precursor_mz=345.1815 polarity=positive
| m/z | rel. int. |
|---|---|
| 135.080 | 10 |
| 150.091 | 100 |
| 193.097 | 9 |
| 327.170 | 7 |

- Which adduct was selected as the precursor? [M+H]+
- exact_mass_neutral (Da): 344.1736
- Candidate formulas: C12H24N8O2S (-0.2 ppm), C11H26ClFN6O3 (+1.0 ppm), C19H24N2O4 (+1.8 ppm), C9H25FN8O3S (-3.5 ppm), C18H29ClO4 (-3.5 ppm); 26 CHNOPSFCl formulas within 5 ppm
- Top-ranked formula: C19H24N2O4
- Major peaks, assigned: 327.170 C19H23N2O3+; 193.097 C10H13N2O2+; 150.091 C9H12NO+; 135.080 C9H11O+
- Propose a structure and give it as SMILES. COc1cccc(C(O)CNC(=O)NC(C)c2cccc(OC)c2)c1
- Instrument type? Orbitrap ID-X
- CE: NCE 20
